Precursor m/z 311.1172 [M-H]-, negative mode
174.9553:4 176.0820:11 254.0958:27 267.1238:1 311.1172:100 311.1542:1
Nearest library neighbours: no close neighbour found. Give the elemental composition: C13H20N4O3S. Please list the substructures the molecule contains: sulfonamide. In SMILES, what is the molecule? CCC(C)NS(=O)(=O)c1c(C)[nH]c(C)c1-c1nnc(C)o1. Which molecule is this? N-(BUTAN-2-YL)-2,5-DIMETHYL-4-(5-METHYL-1,3,4-OXADIAZOL-2-YL)-1H-PYRROLE-3-SULFONAMIDE. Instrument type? Orbitrap ID-X. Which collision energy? NCE 20.
